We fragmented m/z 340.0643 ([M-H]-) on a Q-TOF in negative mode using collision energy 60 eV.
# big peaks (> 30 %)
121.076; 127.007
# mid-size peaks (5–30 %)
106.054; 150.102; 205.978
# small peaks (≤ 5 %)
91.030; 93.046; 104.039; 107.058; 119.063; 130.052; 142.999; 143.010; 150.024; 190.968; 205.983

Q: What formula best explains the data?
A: C13H16ClN5O2S
Q: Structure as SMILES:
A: Nc1ncc(Cl)cc1S(=O)(=O)N1CCC(c2ncc[nH]2)CC1
